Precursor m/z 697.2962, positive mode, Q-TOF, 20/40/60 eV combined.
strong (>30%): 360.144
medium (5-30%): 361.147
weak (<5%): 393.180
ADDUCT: [2M+Na]+
FORMULA: C18H19N5O2
FRAGMENTS: 360.144 C18H19N5NaO2+
